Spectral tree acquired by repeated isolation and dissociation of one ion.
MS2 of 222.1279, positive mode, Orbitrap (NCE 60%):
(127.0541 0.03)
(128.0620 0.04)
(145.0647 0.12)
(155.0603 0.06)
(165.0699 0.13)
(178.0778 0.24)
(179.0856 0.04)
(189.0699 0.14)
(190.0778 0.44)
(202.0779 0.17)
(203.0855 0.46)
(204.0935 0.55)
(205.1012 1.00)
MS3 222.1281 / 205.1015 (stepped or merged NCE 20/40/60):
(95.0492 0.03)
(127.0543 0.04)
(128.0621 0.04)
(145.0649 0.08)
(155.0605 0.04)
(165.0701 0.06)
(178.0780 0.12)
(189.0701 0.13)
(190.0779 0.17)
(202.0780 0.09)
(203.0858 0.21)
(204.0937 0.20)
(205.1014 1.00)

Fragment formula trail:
C16H16N+, minus H3N gives C16H13+
How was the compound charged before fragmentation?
[M+H]+
Chemical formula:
C16H15N
Enter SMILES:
CC12NC(Cc3ccccc31)c1ccccc12
